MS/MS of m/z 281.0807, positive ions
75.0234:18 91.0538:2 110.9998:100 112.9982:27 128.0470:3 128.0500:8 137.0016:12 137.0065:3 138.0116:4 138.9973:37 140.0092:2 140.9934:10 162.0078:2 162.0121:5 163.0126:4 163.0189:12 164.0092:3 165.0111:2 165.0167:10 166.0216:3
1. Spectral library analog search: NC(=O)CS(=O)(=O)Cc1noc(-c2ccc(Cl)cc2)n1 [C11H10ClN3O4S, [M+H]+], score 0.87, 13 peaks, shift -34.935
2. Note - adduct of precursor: [M+H]+
3. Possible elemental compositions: C7H16ClF3N4S (-0.7 ppm), C12H13ClN4O2 (+2.6 ppm), C6H13F4N4O2P (+7.8 ppm); 45 CHNOPSFCl formulas within 10 ppm
4. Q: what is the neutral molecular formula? C12H13ClN4O2
5. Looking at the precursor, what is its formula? C12H14ClN4O2+
6. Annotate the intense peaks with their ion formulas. 110.9998 C6H4Cl+, 75.0234 C6H3+
7. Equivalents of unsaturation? 8
8. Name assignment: 2-({[5-(4-chlorophenyl)-1,2,4-oxadiazol-3-yl]methyl}(methyl)amino)acetamide
9. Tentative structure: CN(CC(N)=O)Cc1noc(-c2ccc(Cl)cc2)n1
10. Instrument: Bruker timsTOF Pro 2
11. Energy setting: 60 eV
12. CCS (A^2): 167.5
